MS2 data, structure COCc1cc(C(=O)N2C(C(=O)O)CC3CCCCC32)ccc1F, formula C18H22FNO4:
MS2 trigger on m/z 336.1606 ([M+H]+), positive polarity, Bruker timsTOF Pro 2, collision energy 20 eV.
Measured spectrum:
mz: [336.1611,304.1345,290.1555,167.0510,137.0402,124.1125]
I: [18,5,14,100,3,22]
ion: ["C18H23FNO4+","C17H19FNO3+","C17H21FNO2+","C9H8FO2+","C8H6FO+","C8H14N+"]
